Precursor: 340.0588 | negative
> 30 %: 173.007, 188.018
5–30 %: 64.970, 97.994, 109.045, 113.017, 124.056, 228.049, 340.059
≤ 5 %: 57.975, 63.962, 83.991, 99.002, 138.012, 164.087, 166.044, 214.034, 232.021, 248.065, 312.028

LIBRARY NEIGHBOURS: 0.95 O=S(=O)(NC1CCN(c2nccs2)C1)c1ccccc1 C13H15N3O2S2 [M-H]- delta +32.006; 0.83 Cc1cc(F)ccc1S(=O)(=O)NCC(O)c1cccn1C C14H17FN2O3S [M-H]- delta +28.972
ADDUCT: [M-H]-
FORMULA: C14H16FN3O2S2
PRECURSOR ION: C14H15FN3O2S2-
SMILES: Cc1cc(S(=O)(=O)NC2CCN(c3nccs3)C2)ccc1F
INSTRUMENT: Orbitrap ID-X
COLLISION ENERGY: 45% (normalized)
